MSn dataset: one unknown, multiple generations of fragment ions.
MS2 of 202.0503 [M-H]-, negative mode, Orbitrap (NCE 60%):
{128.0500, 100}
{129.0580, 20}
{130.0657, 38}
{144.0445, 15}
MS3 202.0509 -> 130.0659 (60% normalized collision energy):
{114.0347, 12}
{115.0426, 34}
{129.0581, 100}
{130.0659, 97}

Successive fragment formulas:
C11H8NO3- -(C2O3)-> C9H8N-
FORMULA	C11H9NO3
SMILES	COc1cnc2ccccc2c1C(=O)O
